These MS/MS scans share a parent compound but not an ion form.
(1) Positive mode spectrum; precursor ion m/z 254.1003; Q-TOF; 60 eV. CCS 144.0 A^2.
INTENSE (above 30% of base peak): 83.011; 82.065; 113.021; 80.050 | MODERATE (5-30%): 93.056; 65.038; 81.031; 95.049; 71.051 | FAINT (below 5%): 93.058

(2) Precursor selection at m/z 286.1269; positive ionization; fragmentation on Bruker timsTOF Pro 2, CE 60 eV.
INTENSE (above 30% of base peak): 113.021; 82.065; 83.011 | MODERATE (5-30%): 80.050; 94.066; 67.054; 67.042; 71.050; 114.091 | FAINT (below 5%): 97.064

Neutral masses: 285.1192 from 254.1003 as [M+H-CH3OH]+; 285.1196 from 286.1269 as [M+H]+.
Suggest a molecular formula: C11H18F3NO4
Product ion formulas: from the [M+H]+ precursor, 113.021 C3H4F3O+, 83.011 C2H2F3+, 82.065 C5H8N+, 67.054 C5H7+, 67.042 C4H5N+
Translate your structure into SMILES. COCC1CC(OC)CN1C(=O)COCC(F)(F)F
Molecule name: 1-[(2S,4S)-4-methoxy-2-(methoxymethyl)pyrrolidin-1-yl]-2-(2,2,2-trifluoroethoxy)ethan-1-one
